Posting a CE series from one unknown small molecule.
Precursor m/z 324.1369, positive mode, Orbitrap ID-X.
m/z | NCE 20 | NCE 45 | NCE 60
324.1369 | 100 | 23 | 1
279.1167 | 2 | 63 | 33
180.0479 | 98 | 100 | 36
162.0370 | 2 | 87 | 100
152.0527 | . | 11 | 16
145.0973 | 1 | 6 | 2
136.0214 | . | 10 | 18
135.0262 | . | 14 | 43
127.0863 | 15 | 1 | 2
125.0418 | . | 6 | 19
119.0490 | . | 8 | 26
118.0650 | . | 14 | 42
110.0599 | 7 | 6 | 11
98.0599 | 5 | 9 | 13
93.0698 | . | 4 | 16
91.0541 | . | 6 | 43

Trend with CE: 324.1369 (C15H22N3O3S+) dominant early, 162.0370 (C9H8NS+) dominant late.
Q: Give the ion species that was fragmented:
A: [M+H]+
Q: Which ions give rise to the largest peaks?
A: 279.1167 C14H19N2O2S+, 180.0479 C9H10NOS+, 162.0370 C9H8NS+, 152.0527 C8H10NS+, 136.0214 C7H6NS+, 135.0262 C8H7S+, 127.0863 C6H11N2O+, 110.0599 C6H8NO+
Q: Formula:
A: C15H21N3O3S
Q: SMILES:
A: NC(=O)C1(O)CCN(C(=O)c2scnc2C2CCCC2)CC1
